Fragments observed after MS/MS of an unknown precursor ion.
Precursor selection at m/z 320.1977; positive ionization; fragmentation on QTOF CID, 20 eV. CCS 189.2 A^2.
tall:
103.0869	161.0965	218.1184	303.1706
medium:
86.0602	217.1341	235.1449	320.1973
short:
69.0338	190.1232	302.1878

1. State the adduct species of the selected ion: [M+H]+
2. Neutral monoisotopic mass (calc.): 319.1896
3. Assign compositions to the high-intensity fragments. 303.1706 C17H23N2O3+, 235.1449 C13H19N2O2+, 218.1184 C13H16NO2+, 217.1341 C13H17N2O+, 190.1232 C12H16NO+, 161.0965 C11H13O+, 103.0869 C4H11N2O+, 86.0602 C4H8NO+
4. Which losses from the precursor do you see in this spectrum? H3N (ammonia) to 303.1706
5. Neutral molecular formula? C17H25N3O3
6. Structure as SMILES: CC(C)(C)c1ccc(C(=O)NCC(=O)NC(C)CC(N)=O)cc1
7. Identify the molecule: 3-{2-[(4-tert-butylphenyl)formamido]acetamido}butanamide
